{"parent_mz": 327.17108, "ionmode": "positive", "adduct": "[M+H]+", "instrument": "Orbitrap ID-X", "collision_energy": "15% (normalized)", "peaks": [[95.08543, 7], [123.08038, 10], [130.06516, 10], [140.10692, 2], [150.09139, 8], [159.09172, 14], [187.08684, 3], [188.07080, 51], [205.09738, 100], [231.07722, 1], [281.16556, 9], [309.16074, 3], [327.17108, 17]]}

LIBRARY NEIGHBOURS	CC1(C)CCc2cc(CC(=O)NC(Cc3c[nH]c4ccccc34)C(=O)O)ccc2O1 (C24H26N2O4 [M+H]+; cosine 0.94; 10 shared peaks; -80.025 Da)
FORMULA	C19H22N2O3
FRAGMENTS	281.16556 C18H21N2O+; 205.09738 C11H13N2O2+; 188.07080 C11H10NO2+; 159.09172 C10H11N2+; 150.09139 C9H12NO+; 130.06516 C9H8N+; 123.08038 C8H11O+; 95.08543 C7H11+
NEUTRAL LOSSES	CH2O2 (formic acid (or H2O + CO)) to 281.16556
DIAGNOSTIC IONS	159.09172 = tryptophan immonium; 130.06516 = indolylmethyl (quinolinium)
SMILES	O=C(CC1=CCCCC1)NC(Cc1c[nH]c2ccccc12)C(=O)O
